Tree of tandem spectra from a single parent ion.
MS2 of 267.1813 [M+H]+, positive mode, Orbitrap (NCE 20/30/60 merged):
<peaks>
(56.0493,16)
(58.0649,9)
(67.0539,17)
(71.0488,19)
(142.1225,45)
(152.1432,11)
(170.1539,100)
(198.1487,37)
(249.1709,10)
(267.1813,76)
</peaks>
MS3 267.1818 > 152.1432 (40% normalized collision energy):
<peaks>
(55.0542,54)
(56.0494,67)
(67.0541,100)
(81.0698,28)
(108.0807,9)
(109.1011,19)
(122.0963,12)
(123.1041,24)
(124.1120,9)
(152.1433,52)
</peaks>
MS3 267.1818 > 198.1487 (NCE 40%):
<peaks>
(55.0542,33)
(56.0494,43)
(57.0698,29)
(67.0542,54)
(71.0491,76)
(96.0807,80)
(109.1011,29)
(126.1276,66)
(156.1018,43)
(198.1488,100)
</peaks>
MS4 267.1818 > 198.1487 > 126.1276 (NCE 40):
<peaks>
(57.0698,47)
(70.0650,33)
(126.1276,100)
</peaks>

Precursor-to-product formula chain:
C13H23N4O2+ -(C3H5N3O2)-> C10H18N+
C13H23N4O2+ -(C2H3N3)-> C11H20NO2+ -(C3H4O2)-> C8H16N+
MolecularFormula: C13H22N4O2
What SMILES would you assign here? CC(C(=O)N1CCCC1(CO)CCC)n1cncn1
